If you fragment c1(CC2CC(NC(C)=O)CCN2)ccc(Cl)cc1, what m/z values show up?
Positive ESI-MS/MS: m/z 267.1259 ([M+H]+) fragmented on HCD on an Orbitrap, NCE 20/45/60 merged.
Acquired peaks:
267.1257 100 C14H20ClN2O+
125.0152 57 C7H6Cl+
208.0889 27 C12H15ClN+
250.0993 15 C14H17ClNO+
55.0542 12 C4H7+
180.0575 12 C10H11ClN+
166.0419 6 C9H9ClN+
163.0310 6 C10H8Cl+
60.0443 5 C2H6NO+
154.0418 4 C8H9ClN+
44.0495 4 C2H6N+
128.0620 4 C10H8+
86.0600 3 C4H8NO+
139.0309 3 C8H8Cl+
131.0729 2 C9H9N+
119.0729 2 C8H9N+
130.0651 2 C9H8N+
